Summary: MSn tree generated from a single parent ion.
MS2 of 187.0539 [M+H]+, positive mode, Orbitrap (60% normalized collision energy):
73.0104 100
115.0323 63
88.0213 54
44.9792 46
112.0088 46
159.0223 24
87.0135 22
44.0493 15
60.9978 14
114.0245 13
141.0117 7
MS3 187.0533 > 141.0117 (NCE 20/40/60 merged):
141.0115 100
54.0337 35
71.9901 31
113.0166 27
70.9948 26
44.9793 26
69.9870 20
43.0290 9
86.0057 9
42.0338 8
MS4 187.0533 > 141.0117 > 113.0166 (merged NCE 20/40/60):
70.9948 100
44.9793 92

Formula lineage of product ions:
C7H11N2O2S+ -(C2H6O)-> C5H5N2OS+ -(CO)-> C4H5N2S+
1. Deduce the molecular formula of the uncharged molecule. C7H10N2O2S
2. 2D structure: CCNc1nc(C)c(C(=O)O)s1
